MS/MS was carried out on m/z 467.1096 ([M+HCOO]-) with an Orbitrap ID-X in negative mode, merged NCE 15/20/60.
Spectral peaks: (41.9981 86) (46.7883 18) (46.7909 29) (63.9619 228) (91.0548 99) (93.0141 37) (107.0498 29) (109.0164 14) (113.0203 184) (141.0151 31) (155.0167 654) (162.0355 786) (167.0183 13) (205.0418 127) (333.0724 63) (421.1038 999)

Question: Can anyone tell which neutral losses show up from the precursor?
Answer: CH2O2 (formic acid from the adduct) to 421.1038
Question: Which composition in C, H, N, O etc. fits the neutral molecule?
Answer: C20H20F2N2O4S
Question: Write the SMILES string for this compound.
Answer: Cc1ccc(S(=O)(=O)CCCN2C(=O)NC(C)(c3ccc(F)cc3F)C2=O)cc1
